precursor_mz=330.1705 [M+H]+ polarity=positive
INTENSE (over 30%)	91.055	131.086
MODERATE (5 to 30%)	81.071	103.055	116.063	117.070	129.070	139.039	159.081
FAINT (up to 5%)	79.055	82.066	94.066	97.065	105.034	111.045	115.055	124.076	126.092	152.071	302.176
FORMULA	C19H23NO4
FRAGMENTS	159.081 C11H11O+; 131.086 C10H11+; 129.070 C10H9+; 117.070 C9H9+; 91.055 C7H7+
SMILES	O=C(N1CC2COCCC2(C(=O)O)C1)C1(Cc2ccccc2)CC1
NAME	(3aS,7aS)-2-(1-benzylcyclopropanecarbonyl)-octahydropyrano[3,4-c]pyrrole-7a-carboxylic acid
INSTRUMENT	Bruker timsTOF Pro 2
COLLISION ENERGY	40 eV
CCS	174.7
